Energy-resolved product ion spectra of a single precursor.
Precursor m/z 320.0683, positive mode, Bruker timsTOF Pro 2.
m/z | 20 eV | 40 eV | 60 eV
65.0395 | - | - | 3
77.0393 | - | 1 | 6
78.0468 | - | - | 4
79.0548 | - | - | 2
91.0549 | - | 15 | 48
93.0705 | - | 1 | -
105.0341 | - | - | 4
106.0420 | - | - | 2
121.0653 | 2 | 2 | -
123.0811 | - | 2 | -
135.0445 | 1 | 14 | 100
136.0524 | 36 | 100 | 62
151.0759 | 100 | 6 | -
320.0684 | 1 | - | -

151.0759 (C9H11O2+) dominates at low energy and 135.0445 (C8H7O2+) at high energy.
ADDUCT: [M+H]+
FRAGMENTS: 151.0759 C9H11O2+, 135.0445 C8H7O2+
FORMULA: C12H12F3N3O2S
SMILES: COc1cccc(CNc2nnc(C(F)(F)F)s2)c1OC
